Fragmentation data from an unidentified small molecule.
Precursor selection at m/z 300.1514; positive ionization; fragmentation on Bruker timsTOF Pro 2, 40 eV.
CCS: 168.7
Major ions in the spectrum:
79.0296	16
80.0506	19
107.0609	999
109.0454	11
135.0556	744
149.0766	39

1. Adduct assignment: [M+H]+
2. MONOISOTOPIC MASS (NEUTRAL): 299.1434
3. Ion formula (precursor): C17H19FN3O+
4. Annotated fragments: 149.0766 C10H10F+; 135.0556 C7H7N2O+; 107.0609 C6H7N2+
5. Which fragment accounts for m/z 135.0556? C7H7N2O+
6. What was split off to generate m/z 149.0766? C7H9N3O
7. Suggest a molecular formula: C17H18FN3O
8. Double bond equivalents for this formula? 10
9. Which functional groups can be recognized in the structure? amide; benzene ring; pyrrolidine; pyrimidine; aryl fluoride
10. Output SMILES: O=C(CCc1ncccn1)N1CCCC1c1cccc(F)c1
